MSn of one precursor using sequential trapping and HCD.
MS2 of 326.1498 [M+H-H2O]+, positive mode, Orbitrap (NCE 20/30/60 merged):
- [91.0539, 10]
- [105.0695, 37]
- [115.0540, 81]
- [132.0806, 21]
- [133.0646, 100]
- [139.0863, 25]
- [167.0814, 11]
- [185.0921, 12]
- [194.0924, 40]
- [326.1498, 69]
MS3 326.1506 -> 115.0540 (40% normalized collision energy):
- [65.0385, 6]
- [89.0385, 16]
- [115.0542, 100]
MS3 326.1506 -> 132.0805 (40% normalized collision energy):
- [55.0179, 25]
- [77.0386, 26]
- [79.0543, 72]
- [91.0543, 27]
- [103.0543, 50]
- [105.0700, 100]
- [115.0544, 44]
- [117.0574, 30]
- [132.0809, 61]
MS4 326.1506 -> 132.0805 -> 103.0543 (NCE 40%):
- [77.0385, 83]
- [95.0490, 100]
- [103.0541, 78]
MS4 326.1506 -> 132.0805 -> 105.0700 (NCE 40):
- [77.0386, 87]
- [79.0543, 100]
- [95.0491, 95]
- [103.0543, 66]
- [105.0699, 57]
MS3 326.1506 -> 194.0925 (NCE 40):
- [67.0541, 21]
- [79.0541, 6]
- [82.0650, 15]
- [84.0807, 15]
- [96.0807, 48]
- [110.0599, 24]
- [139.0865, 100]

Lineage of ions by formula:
C18H20N3O3+ -(C9H13N3O3)-> C9H7+
C18H20N3O3+ -(C9H10N2O3)-> C9H10N+ -(CH3N)-> C8H7+
C18H20N3O3+ -(C9H10N2O3)-> C9H10N+ -(CHN)-> C8H9+
C18H20N3O3+ -(C9H8O)-> C9H12N3O2+
Formula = C18H21N3O4
Smiles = O=C(CN1C(=O)NC2(CCCC2)C1=O)NC1c2ccccc2CC1O
